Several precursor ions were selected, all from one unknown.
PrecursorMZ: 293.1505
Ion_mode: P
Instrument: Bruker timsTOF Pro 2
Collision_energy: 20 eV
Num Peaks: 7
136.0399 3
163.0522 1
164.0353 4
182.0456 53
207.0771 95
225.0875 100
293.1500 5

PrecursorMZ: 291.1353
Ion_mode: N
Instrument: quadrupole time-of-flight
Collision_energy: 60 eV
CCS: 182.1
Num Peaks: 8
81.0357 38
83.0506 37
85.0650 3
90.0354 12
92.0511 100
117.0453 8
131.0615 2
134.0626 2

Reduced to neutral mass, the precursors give 292.1432 from 293.1505 as [M+H]+; 292.1426 from 291.1353 as [M-H]-.
{"formula": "C15H20N2O4", "fragments": "from the [M+H]+ precursor, 225.0875 C10H13N2O4+; 207.0771 C10H11N2O3+; 164.0353 C8H6NO3+", "smiles": "Cc1nc(C(=O)NCCOC2CCCC2)ccc1C(=O)O"}
